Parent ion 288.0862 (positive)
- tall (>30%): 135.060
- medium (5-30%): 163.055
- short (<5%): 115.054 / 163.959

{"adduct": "[M+H-H2O]+", "formula": "C16H16FNO2S", "fragments": "163.055 C10H8FO+; 135.060 C9H8F+", "smiles": "O=C(NCC(O)c1cccs1)C1(c2ccc(F)cc2)CC1", "instrument": "Orbitrap ID-X", "collision_energy": "30% (normalized)"}
